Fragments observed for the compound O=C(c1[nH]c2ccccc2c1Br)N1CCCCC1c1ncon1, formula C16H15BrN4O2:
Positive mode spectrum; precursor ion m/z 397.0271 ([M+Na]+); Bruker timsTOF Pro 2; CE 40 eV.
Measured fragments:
84.0804	999
221.9550	162
223.9584	161
225.1020	79
235.0622	73
155.0124	71
234.0595	71
307.0219	55
190.0846	49
195.9598	44
166.0747	41
234.0549	32
193.9595	31
Collision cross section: 183.6
